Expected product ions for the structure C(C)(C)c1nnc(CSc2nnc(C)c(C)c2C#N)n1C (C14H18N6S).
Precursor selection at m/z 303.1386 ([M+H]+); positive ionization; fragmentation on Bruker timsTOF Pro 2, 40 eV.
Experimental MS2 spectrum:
**>30%** 138.1030 [C7H12N3+], 170.0757 [C7H12N3S+]
**5-30%** 84.0812, 94.0657, 95.0729, 108.0813
**<5%** 82.0657, 110.0714 [C5H8N3+], 110.0969, 111.0797 [C5H9N3+], 123.0789 [C6H9N3+], 124.0874 [C6H10N3+], 188.1056, 200.0939, 241.1449, 269.1515
Ion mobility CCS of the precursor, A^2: 172.8
